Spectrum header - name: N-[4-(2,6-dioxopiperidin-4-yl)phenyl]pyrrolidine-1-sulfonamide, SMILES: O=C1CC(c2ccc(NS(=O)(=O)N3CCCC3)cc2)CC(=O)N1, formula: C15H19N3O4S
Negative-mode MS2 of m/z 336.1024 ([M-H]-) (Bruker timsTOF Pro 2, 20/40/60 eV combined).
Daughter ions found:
  (115.0432;35) [C8H5N-]
  (116.0506;60) [C8H6N-]
  (117.0587;314) [C8H7N-]
  (143.0374;30)
  (159.0568;36) [C9H7N2O-]
  (160.0643;106) [C9H8N2O-]
  (201.0676;116) [C11H9N2O2-]
  (202.0746;361) [C11H10N2O2-]
  (265.0296;46) [C11H9N2O4S-]
  (266.0378;27)
  (294.0915;23) [C13H16N3O3S-]
  (336.1026;999) [C15H18N3O4S-]
